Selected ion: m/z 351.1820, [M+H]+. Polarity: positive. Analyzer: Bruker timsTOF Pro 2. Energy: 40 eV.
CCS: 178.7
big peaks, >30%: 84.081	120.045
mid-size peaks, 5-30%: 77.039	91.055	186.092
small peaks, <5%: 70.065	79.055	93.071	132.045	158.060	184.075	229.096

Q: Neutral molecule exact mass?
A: 350.1743
Q: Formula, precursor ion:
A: C20H23N4O2+
Q: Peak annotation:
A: 186.092 C12H12NO+; 120.045 C7H6NO+; 91.055 C7H7+; 84.081 C5H10N+; 77.039 C6H5+
Q: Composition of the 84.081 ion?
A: C5H10N+
Q: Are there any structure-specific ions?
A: 84.081 = tetrahydropyridinium (piperidine type); 77.039 = phenyl
Q: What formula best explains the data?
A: C20H22N4O2
Q: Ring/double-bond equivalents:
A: 12
Q: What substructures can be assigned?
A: amide; benzene ring; piperidine; alkyne
Q: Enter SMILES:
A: C#CCCC1(CCC(=O)N2CCCCC2c2nc3ccccc3o2)N=N1
